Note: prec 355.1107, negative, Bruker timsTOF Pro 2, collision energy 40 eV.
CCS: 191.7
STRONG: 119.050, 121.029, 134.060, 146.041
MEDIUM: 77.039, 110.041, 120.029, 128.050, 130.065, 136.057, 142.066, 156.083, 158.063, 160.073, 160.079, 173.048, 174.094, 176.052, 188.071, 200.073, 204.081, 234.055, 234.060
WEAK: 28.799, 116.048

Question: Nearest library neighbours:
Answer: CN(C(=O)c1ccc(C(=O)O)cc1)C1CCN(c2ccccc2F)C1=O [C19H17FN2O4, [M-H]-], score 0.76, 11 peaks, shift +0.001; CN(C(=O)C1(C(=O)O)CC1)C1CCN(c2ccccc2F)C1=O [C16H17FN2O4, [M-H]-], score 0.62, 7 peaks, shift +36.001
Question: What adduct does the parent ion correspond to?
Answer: [M-H]-
Question: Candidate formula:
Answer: C19H17FN2O4
Question: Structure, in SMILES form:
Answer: CN(C(=O)c1cccc(C(=O)O)c1)C1CCN(c2ccccc2F)C1=O
Question: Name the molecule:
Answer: 3-{[1-(2-fluorophenyl)-2-oxopyrrolidin-3-yl](methyl)carbamoyl}benzoic acid
